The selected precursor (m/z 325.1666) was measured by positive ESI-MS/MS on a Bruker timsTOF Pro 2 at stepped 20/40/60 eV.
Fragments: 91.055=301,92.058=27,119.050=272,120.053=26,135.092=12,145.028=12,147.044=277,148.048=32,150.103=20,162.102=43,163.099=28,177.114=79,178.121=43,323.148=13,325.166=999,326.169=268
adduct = [M+H]+
formula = C18H20N4O2
smiles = CN(C)c1cc2c(nn1)CCN(C(=O)c1ccc3c(c1)COC3)C2
